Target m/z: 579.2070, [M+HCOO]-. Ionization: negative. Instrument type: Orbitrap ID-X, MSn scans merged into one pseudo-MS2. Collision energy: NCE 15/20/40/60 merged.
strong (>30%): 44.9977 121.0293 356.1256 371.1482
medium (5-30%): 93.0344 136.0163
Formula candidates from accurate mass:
C16H27F5N10O5 (+0.4 ppm), C17H31F5N10S2 (-1.3 ppm), C15H34F4N6O8S (-1.3 ppm), C20H30F3N8O4P (+1.5 ppm), C27H34O11 (-2.5 ppm); 221 CHNOPSFCl formulas within 5 ppm
Proposed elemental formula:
C27H34O11
Assign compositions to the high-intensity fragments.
356.1256 C20H20O6-, 121.0293 C7H5O2-, 44.9977 CHO2-
Compound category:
Lignan glycosides
Which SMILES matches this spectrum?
COc1ccc(C2OCC3C(c4ccc(OC5OC(CO)C(O)C(O)C5O)c(OC)c4)OCC23)cc1OC
Best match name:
Phillyrin
Reported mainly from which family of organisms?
Oleaceae
